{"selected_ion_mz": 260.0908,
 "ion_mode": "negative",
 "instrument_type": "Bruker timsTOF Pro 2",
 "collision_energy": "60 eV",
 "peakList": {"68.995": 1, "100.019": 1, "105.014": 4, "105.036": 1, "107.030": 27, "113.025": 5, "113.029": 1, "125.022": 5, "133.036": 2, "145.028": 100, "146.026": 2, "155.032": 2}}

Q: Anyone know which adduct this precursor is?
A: [M-H]-
Q: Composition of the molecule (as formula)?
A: C12H14F3NO2
Q: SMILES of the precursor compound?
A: CC(C)(O)CNC(=O)c1ccc(C(F)(F)F)cc1
